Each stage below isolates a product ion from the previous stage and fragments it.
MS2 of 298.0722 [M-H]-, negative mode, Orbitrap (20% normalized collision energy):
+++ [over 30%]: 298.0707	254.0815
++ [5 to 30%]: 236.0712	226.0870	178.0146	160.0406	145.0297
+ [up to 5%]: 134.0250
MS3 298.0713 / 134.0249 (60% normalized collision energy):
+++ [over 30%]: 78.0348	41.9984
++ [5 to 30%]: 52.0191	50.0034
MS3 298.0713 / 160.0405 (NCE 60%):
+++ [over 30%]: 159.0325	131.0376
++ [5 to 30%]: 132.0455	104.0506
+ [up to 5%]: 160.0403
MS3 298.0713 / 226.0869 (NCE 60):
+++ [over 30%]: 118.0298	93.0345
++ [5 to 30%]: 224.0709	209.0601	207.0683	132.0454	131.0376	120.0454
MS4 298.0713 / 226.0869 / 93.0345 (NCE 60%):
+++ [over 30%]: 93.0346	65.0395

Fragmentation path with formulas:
C16H12NO5-, minus C9H8O3 gives C7H4NO2-
C16H12NO5-, minus C7H6O3 gives C9H6NO2-
C16H12NO5-, minus C2O3 gives C14H12NO2-, minus C8H7NO gives C6H5O-
FORMULA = C16H13NO5
CLASS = Phenylpropanoids and polyketides > Cinnamic acids and derivatives > Hydroxycinnamic acids and derivatives
NP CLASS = Alkaloids / Anthranilic acid alkaloids
NAME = Avenanthramide A
SMILES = O=C(C=Cc1ccc(O)cc1)Nc1ccc(O)cc1C(=O)O
MAIN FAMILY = Poaceae
